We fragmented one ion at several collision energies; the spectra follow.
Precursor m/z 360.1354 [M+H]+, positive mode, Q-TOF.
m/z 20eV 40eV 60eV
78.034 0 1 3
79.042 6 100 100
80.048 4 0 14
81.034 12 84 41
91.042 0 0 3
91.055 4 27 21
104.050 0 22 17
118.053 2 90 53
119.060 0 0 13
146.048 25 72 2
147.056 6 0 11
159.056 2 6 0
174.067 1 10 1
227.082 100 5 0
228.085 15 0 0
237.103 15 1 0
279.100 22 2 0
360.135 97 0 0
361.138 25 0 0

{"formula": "C21H17N3O3", "name": "N-benzyl-N-[(furan-2-yl)methyl]-5-(pyridin-4-yl)-1,2-oxazole-3-carboxamide", "smiles": "O=C(c1cc(-c2ccncc2)on1)N(Cc1ccccc1)Cc1ccco1"}
